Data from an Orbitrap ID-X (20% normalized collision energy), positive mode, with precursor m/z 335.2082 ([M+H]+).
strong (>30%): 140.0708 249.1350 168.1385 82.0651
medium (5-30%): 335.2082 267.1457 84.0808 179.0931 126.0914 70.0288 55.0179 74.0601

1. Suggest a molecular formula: C17H26N4O3
2. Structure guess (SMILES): C1CC(OC2CCCC2)CCN1C(=O)c1cn(C2CCC2O)nn1
